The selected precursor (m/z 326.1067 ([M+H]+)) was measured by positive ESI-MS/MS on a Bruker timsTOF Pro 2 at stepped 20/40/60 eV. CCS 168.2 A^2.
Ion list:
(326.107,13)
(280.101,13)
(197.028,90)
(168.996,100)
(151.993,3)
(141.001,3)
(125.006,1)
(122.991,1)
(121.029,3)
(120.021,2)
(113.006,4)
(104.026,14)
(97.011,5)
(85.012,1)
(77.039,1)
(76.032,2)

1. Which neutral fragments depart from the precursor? CH2O2 (formic acid (or H2O + CO)) to 280.101
2. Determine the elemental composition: C15H19NO5S
3. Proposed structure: CCS(=O)(=O)c1ccccc1C(=O)N1CCC(C)(C(=O)O)C1
